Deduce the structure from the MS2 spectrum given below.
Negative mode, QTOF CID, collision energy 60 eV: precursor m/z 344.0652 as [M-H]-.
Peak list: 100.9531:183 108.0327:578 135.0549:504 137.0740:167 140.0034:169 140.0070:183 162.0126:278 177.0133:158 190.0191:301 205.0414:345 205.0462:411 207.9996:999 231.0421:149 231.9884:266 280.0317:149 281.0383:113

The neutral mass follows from [M-H]- as 344.0652 + 1.0073 = 345.0725 Da.
Mass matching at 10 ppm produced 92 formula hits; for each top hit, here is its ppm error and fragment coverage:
C8H12F4N7O2P -0.4 ppm, 96%
C12H16FN5O2S2 -1.4 ppm, 95%
C15H15N5OS2 +2.0 ppm, 100%
C13H20N3O2PS2 -2.8 ppm, 93%
We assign C15H15N5OS2, which fits the MS/MS peaks best (+2.0 ppm; RDBE = 11).
Sub-formulas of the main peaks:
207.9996 C8H6N3S2-, loss of C7H8N2O
162.0126 C7H4N3S-, loss of C8H10N2OS
135.0549 C7H7N2O-, loss of C8H7N3S2
Assign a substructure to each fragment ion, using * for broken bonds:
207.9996 *SCc1csc(-c2ncccn2)n1
162.0126 *c1csc(-c2ncccn2)n1
135.0549 *c1nc(O)cc(CCC)n1
On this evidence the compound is 6-propyl-2-({[2-(pyrimidin-2-yl)-1,3-thiazol-4-yl]methyl}sulfanyl)pyrimidin-4-ol (C15H15N5OS2), SMILES CCCc1cc(O)nc(SCc2csc(-c3ncccn3)n2)n1.
